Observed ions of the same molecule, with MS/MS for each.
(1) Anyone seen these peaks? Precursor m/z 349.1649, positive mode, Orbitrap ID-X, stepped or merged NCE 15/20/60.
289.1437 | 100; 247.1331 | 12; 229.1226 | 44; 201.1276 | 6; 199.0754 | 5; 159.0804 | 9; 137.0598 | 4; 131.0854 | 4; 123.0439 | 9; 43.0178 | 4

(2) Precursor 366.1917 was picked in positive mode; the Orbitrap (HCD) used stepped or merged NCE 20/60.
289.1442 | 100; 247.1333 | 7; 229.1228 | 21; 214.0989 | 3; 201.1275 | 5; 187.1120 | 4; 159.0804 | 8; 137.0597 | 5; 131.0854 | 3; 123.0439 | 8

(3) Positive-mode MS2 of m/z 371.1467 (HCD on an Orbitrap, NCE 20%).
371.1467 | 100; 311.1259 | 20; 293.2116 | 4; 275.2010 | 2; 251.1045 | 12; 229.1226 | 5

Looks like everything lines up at 348.1576 from 349.1649 as [M+H]+; 348.1579 from 366.1917 as [M+NH4]+; 348.1575 from 371.1467 as [M+Na]+ neutral.
Q: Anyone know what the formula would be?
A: C19H24O6
Q: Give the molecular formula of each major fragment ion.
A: from the [M+NH4]+ precursor, 289.1442 C17H21O4+, 247.1333 C15H19O3+, 229.1228 C15H17O2+, 159.0804 C11H11O+, 123.0439 C7H7O2+
Q: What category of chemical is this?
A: Sesquiterpenoids
Q: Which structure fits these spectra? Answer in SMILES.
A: CC(=O)OC1CCC(C)C2(C)C(OC(C)=O)c3c(C)coc3C(=O)C12
